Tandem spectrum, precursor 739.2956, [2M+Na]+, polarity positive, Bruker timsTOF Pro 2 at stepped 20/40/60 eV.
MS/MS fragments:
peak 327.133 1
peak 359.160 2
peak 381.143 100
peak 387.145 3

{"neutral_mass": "358.1529", "formula": "C19H22N2O5", "fragments": "381.143 C19H22N2NaO5+", "smiles": "COCc1ccc(C(=O)Nc2cccc(OCC(=O)N3CCCC3)c2)o1"}
